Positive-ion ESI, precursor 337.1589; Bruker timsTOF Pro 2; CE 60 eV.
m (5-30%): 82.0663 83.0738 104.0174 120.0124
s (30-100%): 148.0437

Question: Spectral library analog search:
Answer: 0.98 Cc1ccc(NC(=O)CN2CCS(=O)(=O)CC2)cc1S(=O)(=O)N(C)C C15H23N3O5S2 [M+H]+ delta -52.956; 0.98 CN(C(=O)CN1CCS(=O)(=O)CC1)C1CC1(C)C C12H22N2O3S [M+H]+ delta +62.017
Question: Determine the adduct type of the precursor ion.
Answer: [M+H]+
Question: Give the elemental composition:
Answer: C17H24N2O3S
Question: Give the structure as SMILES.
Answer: O=C(CN1CCS(=O)(=O)CC1)N1CCC(c2ccccc2)CC1
